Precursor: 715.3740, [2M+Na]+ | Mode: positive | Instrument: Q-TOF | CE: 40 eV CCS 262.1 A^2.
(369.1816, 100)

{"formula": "C17H23FN6O"}
